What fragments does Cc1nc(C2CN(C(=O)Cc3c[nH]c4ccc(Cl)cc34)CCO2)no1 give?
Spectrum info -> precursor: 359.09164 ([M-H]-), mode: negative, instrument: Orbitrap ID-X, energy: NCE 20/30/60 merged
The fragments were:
Mass  Abund  annotation
41.01403  8  CHN2-
83.02448  87  C3H3N2O-
126.06664  4  C5H8N3O-
180.02139  4
190.00580  8  C10H5ClNO-
275.05850  25  C14H12ClN2O2-
317.08038  5  C15H14ClN4O2-
359.09109  100  C17H16ClN4O3-
